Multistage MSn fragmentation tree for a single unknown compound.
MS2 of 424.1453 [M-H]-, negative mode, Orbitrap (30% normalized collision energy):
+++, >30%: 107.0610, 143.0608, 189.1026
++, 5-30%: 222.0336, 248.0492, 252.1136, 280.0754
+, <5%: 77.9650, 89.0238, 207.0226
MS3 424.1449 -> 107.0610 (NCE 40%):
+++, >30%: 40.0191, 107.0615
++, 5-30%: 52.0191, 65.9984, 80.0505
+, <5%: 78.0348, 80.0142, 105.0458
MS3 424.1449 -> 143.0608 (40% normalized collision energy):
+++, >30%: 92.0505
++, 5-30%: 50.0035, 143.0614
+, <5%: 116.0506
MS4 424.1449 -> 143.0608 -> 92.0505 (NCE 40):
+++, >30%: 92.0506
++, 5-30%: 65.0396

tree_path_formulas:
C21H22N5O3S- -(C15H15N3O3S)-> C6H7N2-
FORMULA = C21H23N5O3S
SMILES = Cc1ccc(NC(=O)C2CCCN(S(=O)(=O)c3cnn(-c4ccccc4)c3)C2)nc1
